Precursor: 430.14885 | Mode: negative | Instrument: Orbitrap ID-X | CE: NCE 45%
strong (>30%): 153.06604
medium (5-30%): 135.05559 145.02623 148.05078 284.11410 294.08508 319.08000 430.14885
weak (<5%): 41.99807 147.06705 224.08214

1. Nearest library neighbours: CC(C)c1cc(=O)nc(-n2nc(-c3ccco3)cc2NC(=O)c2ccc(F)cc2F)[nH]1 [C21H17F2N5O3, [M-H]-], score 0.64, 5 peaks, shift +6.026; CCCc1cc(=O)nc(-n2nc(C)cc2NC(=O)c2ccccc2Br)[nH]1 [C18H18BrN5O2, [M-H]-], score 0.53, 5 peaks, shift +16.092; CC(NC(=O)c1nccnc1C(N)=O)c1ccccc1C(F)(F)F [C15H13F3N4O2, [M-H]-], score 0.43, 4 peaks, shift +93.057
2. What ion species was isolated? [M-H]-
3. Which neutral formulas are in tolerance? C11H26F5N7OS2 (+0.2 ppm), C13H24F3N7O4S (-0.3 ppm), C21H20F3N5O2 (-1.8 ppm), C14H26FN3O11 (+2.3 ppm), C12H27F5N5O2PS (+4.2 ppm); 86 CHNOPSFCl formulas within 5 ppm
4. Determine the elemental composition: C21H20F3N5O2
5. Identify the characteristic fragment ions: 41.99807 = cyanate
6. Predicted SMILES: CC(C)c1cc(=O)nc(-n2nc(C3CC3)cc2NC(=O)c2ccccc2C(F)(F)F)[nH]1
